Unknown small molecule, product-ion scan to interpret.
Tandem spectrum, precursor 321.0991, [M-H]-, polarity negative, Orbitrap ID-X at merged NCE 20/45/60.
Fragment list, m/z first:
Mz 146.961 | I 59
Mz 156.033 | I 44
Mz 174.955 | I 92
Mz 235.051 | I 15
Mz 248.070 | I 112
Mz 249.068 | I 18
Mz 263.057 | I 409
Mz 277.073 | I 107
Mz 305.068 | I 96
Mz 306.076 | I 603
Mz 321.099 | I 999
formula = C17H14N4O3
smiles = c1ccc2c(c1)[nH]c(=O)n1nc(-c3cc(OC)cc(OC)c3)nc21
